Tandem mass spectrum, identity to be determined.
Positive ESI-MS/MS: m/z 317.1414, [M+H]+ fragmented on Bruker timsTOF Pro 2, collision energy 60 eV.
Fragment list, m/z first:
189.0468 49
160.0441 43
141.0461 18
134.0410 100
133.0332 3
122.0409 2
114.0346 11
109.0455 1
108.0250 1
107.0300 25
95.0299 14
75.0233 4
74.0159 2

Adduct [M+H]+ -> M = 317.1414 - 1.0073 = 316.1341 Da
Neutral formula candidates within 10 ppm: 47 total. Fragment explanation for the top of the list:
C9H17FN10S -0.4 ppm, 76%
C16H17FN4O2 +1.8 ppm, 100%
C9H25N4O4PS +2.2 ppm, 72%
C9H14F2N10O +6.7 ppm, 93%
C11H20N6O3S +7.5 ppm, 73%
Fragment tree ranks C16H17FN4O2 first (+1.8 ppm, RDBE 10).
Going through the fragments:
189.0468 C10H6FN2O+, loss of C6H12N2O
160.0441 C9H5FN2+, loss of C7H13N2O2
95.0299 C6H4F+, loss of C10H14N4O2
75.0233 C6H3+, loss of C10H15FN4O2
Which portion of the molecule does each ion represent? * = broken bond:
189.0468 *C(=O)c1ccn(-c2ccc(F)cc2)n1
160.0441 *c1ccn(-c2ccc(F)cc2)n1
95.0299 *c1ccc(F)cc1
75.0233 *c1ccc(*)cc1
All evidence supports C16H17FN4O2 with the connectivity C(=O)(c1ccn(-c2ccc(F)cc2)n1)N(C)C1CCN(C)C1=O.
